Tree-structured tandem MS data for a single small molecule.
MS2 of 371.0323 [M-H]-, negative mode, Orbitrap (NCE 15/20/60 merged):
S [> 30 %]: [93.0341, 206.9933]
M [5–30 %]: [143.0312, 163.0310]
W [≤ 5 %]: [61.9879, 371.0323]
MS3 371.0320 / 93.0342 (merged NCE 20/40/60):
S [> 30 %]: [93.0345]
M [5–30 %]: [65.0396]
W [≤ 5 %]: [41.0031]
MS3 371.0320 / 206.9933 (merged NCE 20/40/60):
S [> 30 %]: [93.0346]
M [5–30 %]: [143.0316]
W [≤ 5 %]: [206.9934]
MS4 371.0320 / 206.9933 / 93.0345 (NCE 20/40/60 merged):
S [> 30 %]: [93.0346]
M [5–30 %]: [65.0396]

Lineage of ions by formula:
C15H10F3N2O4S-, minus C9H5F3N2O3S gives C6H5O-
C15H10F3N2O4S-, minus C8H5FN2O gives C7H5F2O3S-, minus CF2O2S gives C6H5O-
Provide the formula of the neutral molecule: C15H11F3N2O4S
Enter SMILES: O=C1CN(S(=O)(=O)c2ccccc2OC(F)F)c2cccc(F)c2N1
